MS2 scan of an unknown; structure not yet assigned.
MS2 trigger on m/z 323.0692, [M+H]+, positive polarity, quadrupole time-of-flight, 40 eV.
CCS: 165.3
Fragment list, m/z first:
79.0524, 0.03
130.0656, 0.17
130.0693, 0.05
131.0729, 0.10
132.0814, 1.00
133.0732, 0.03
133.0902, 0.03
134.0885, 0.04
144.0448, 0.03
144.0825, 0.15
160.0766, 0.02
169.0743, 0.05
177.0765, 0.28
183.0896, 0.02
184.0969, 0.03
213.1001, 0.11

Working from [M+H]+: M = 323.0692 - 1.0073 = 322.0619 Da.
Considering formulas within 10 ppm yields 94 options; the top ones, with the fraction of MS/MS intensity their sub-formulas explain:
C8H12F5N4O2P +0.4 ppm, 98%
C14H14N2O5S -1.3 ppm, 100%
C9H15ClN6O3S +1.4 ppm, 99%
C7H17ClF2N6S2 +2.0 ppm, 97%
C13H12FN4O3P -3.7 ppm, 96%
Most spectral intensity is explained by C14H14N2O5S; it sits at -1.3 ppm with RDBE 9.
Consistent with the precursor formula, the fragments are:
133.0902 C9H11N+, loss of C5H4NO5S
132.0814 C9H10N+, loss of C5H5NO5S
131.0729 C9H9N+, loss of C5H6NO5S
130.0656 C9H8N+, loss of C5H7NO5S
For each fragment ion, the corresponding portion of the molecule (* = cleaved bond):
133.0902 *C1CCN(*)c2ccccc21
132.0814 *C1CCN(*)c2ccccc21
131.0729 *C1CCN(*)c2ccccc21
130.0656 *C1CCN(*)c2ccccc21
Verdict: 1-[(1,2-oxazol-3-yl)methanesulfonyl]-1,2,3,4-tetrahydroquinoline-4-carboxylic acid, formula C14H14N2O5S, SMILES O=C(O)C1CCN(S(=O)(=O)Cc2ccon2)c2ccccc21.
